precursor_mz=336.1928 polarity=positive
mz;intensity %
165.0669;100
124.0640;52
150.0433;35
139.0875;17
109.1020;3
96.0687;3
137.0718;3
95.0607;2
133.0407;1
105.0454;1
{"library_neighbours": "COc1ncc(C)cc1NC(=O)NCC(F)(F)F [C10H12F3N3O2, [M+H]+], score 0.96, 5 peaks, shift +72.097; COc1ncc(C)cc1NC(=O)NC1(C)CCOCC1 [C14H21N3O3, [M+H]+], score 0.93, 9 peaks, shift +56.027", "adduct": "[M+H]+", "candidate_formulas": "C10H25N9O2S (+1.0 ppm), C15H30NO5P (-1.9 ppm), C17H25N3O4 (+3.0 ppm), C14H29N3O4S (-7.0 ppm), C18H26FN3S (+7.1 ppm); 28 CHNOPSFCl formulas within 10 ppm", "formula": "C17H25N3O4", "fragments": "165.0669 C8H9N2O2+; 150.0433 C7H6N2O2+; 139.0875 C7H11N2O+; 124.0640 C6H8N2O+; 109.1020 C8H13+; 96.0687 C5H8N2+", "smiles": "COc1ncc(C)cc1NC(=O)NC(C)C1CC(C(=O)O)C1(C)C", "instrument": "Bruker timsTOF Pro 2", "collision_energy": "40 eV", "ccs": "186.0"}
